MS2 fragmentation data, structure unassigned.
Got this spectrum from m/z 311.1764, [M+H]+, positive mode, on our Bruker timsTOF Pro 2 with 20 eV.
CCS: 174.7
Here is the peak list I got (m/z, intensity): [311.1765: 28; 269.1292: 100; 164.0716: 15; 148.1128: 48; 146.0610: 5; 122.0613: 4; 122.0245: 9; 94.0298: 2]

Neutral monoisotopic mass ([M+H]+): 311.1764 - 1.0073 = 310.1691 Da
We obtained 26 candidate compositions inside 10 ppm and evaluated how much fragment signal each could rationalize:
C12H22N8S +1.0 ppm, 89%
C19H22N2O2 +3.2 ppm, 100%
C14H23ClN6 +6.0 ppm, 95%
C12H19FN8O +8.2 ppm, 87%
Taking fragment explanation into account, C19H22N2O2 ranks highest (+3.2 ppm; RDBE 10).
Peak-by-peak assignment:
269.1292 C16H17N2O2+, loss of propene (C3H6)
164.0716 C9H10NO2+, loss of C10H13N
148.1128 C10H14N+, loss of C9H9NO2
146.0610 C9H8NO+, loss of C10H15NO
122.0613 C7H8NO+, loss of C12H15NO
122.0245 C6H4NO2+, loss of C13H19N
Fragmentation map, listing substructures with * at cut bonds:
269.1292 *Oc1cccnc1C(=O)N1CCc2cc(C)c(C)cc21
164.0716 *C(=O)c1ncccc1OC(C)C
148.1128 *N1CCc2cc(C)c(C)cc21
122.0245 *Oc1cccnc1C(*)=O
Verdict: Cc1cc2c(cc1C)N(C(=O)c1ncccc1OC(C)C)CC2 (formula C19H22N2O2).
